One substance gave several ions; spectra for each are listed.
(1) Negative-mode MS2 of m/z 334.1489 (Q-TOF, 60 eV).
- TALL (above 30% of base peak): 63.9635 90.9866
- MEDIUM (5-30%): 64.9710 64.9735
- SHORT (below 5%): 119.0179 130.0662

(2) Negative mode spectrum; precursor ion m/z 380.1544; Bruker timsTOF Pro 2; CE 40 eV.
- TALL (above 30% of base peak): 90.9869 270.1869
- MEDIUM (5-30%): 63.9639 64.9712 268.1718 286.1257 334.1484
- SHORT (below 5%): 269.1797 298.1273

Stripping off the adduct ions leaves 335.1562 from 334.1489 as [M-H]-, 335.1562 from 380.1544 as [M+HCOO]-.
1. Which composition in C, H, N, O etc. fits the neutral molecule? C18H25NO3S
2. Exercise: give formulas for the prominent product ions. from the [M-H]- precursor, 90.9866 C2H3O2S-; 64.9710 HO2S-; 63.9635 O2S-
3. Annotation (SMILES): O=C(NC1CCCCC1Cc1ccccc1)C1CCS(=O)(=O)C1
4. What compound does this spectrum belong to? N-(2-benzylcyclohexyl)-1,1-dioxo-1lambda6-thiolane-3-carboxamide
